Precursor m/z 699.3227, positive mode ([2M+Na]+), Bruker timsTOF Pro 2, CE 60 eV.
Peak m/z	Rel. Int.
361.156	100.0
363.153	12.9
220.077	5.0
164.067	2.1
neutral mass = 338.1664
formula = C17H26N2O3S
precursor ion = C34H52N4NaO6S2+
rdbe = 6
smiles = COc1cc(CN(C)C(=O)NCCC2CCCO2)ccc1SC
